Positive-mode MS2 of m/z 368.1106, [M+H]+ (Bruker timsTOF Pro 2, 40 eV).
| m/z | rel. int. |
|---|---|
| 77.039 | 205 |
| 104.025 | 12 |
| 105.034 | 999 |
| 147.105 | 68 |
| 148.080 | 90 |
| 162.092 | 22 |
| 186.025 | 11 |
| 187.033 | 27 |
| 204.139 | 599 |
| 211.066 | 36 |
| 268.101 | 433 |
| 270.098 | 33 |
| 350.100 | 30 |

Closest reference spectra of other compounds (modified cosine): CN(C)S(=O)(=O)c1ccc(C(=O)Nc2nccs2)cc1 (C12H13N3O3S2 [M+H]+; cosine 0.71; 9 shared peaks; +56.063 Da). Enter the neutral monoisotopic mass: 367.1024. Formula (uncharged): C16H21N3O3S2. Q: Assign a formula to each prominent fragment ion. 268.101 C13H18NO3S+, 211.066 C10H13NO2S+, 148.080 C6H14NOS+, 105.034 C7H5O+, 77.039 C6H5+. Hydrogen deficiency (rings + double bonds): 8. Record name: 4-(dipropylsulfamoyl)-N-(1,3-thiazol-2-yl)benzamide. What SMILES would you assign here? CCCN(CCC)S(=O)(=O)c1ccc(C(=O)Nc2nccs2)cc1.
